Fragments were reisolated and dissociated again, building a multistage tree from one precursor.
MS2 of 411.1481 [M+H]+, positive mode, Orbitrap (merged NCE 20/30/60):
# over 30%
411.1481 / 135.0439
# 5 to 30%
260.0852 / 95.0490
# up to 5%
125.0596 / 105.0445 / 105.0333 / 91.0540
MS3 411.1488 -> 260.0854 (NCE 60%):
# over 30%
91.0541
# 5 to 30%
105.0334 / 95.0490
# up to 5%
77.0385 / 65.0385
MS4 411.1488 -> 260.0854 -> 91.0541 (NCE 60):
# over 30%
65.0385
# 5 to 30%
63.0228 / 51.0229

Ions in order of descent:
C21H23N4O3S+ -(C8H9NO2)-> C13H14N3OS+ -(C6H7N3OS)-> C7H7+
Composition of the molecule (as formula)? C21H22N4O3S
Write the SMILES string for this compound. CCn1c(CNC(=O)c2ccc(OC)cc2)nnc1SCC(=O)c1ccccc1
